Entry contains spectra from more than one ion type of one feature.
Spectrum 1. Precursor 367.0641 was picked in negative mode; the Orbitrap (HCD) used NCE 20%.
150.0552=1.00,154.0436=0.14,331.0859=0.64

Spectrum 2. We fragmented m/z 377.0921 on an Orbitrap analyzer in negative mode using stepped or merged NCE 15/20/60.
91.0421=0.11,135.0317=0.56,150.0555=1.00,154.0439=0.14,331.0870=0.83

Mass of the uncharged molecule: 332.0947 from 367.0641 as [M+Cl]-, 332.0939 from 377.0921 as [M+HCOO]-.
Formula	C15H16N4O3S
Fragments	from the [M+Cl]- precursor, 331.0859 C15H15N4O3S-
Smiles	COC(=O)c1ccc(NC(=O)Nc2c3c(nn2C)CSC3)cc1
